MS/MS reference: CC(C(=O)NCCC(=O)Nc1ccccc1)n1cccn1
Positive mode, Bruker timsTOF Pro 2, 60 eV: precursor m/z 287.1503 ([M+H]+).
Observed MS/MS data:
mass/charge   rel. int.  assignment
     68.050           8      C4H6N+
     69.045           8     C3H5N2+
     77.039           6       C6H5+
     94.066           6      C6H8N+
     95.061         100     C5H7N2+
